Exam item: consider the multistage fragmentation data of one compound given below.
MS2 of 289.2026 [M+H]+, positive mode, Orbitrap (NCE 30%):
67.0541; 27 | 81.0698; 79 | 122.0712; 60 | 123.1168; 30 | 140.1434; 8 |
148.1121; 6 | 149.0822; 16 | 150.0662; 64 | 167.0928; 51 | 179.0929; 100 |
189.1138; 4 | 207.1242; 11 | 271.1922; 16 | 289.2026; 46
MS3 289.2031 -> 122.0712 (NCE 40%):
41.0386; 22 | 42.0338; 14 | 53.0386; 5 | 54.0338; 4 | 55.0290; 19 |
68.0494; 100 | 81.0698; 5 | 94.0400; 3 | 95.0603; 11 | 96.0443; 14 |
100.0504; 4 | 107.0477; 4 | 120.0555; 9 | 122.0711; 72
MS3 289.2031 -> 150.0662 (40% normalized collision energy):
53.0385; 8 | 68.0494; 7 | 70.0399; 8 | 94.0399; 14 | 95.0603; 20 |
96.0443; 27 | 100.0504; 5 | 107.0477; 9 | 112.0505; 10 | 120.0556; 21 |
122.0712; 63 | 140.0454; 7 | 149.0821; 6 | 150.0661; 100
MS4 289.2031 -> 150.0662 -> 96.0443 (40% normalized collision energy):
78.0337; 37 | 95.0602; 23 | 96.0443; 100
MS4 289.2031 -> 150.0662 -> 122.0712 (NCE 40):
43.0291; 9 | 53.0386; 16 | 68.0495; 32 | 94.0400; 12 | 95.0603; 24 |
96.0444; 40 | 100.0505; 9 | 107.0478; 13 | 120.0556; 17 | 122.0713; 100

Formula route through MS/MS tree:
C16H25N4O+ -(C10H17NO)-> C6H8N3+
C16H25N4O+ -(C9H17N)-> C7H8N3O+ -(C2H2N2)-> C5H6NO+
C16H25N4O+ -(C9H17N)-> C7H8N3O+ -(CO)-> C6H8N3+
FORMULA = C16H24N4O
SMILES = O=C(NC1CC1C1CCCCC1)C1CCCn2ncnc21
